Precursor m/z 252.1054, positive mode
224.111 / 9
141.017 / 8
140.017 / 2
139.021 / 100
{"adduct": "[M+H-CH3OH]+", "neutral_mass": "283.1242", "formula": "C14H21NO3S", "fragments": "224.111 C12H18NOS+, 139.021 C7H7OS+", "neutral_losses": "CO (carbon monoxide) to 224.111", "groups": "ester, amide, methoxy, thiophene", "smiles": "C(=O)(NC(C(=O)OC)C(C)(C)C)c1cc(C)sc1C", "instrument": "Bruker timsTOF Pro 2", "collision_energy": "20 eV", "ccs": "156.1"}
